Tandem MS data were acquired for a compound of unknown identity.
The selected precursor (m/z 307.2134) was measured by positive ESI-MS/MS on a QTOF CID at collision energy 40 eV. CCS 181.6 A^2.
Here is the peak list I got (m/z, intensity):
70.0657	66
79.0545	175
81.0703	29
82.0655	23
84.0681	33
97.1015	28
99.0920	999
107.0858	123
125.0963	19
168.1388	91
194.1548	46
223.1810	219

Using [M+H]+, the arithmetic 307.2134 - 1.0073 gives 306.2061 Da for M.
Mass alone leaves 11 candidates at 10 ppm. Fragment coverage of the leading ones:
C9H26N10S -0.5 ppm, 100%
C16H26N4O2 +1.8 ppm, 100%
C13H27FN4O3 -1.9 ppm, 72%
C9H23FN10O +6.8 ppm, 100%
C14H25F3N4 +9.8 ppm, 88%
Spectrum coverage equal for C16H26N4O2 and C9H26N10S. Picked C16H26N4O2, +1.8 ppm, RDBE 6.
Consistent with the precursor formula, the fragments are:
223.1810 C13H23N2O+, loss of C3H4N2O
168.1388 C10H18NO+, loss of C6H9N3O
107.0858 C8H11+, loss of C8H16N4O2
99.0920 C5H11N2+, loss of C11H16N2O2
79.0545 C6H7+, loss of C10H20N4O2
Output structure Cc1nnc(CN2CCN(C(=O)CCC3CCCC3)CC2)o1, formula C16H26N4O2.
